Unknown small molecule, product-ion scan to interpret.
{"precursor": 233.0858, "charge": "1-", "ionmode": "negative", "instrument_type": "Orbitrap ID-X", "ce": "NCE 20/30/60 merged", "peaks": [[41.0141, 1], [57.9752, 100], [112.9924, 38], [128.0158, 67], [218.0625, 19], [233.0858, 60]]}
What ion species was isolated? [M-H]-. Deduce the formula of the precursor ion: C11H13N4S-. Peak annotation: 218.0625 C10H10N4S-; 128.0158 C3H4N4S-; 112.9924 C2HN4S-. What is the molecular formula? C11H14N4S. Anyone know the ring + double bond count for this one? 7. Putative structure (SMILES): CSc1n[nH]c(NCc2cccc(C)c2)n1.
